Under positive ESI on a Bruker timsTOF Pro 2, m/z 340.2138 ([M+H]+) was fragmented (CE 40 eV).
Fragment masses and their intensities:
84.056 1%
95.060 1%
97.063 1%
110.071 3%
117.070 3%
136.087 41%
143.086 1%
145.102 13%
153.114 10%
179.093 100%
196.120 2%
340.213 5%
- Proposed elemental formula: C19H25N5O
- Common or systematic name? 1-[(2-methyl-2,3-dihydro-1H-inden-2-yl)methyl]-3-{2-methyl-5H,6H,7H,8H-[1,2,4]triazolo[1,5-a]pyridin-6-yl}urea
- Inferred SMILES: C1c2ccccc2CC1(C)CNC(=O)NC1CCc2nc(C)nn2C1
